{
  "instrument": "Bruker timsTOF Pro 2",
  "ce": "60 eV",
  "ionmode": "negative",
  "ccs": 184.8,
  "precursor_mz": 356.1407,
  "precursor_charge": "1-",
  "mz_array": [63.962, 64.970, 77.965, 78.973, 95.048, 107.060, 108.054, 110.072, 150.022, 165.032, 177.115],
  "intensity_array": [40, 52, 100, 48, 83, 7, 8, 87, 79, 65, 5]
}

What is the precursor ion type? [M-H]-. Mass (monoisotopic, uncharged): 357.1471. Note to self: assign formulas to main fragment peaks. 177.115 C9H13N4-; 150.022 C4H8NO3S-; 110.072 C5H8N3-; 107.060 C6H7N2-; 78.973 HNO2S-; 77.965 NO2S-; 64.970 HO2S-; 63.962 O2S-. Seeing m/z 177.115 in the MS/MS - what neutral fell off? C5H9NO4S. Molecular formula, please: C14H23N5O4S. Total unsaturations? 6. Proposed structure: Cc1cc(N2CCCC(NS(=O)(=O)N3CCOCC3)C2=O)n(C)n1.
